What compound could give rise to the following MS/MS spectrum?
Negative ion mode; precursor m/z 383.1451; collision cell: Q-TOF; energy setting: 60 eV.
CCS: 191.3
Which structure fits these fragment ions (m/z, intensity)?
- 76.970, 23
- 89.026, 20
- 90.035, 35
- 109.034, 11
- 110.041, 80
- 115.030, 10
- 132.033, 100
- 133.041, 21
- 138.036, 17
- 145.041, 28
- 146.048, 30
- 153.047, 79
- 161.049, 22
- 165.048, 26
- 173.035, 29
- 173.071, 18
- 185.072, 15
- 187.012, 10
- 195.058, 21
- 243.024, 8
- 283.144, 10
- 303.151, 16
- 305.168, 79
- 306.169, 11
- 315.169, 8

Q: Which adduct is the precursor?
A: [M-H]-
Q: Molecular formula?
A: C18H25FN2O4S
Q: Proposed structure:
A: CS(=O)(=O)Nc1cc(C(=O)NCC2CCC3(CCCCC3)O2)ccc1F
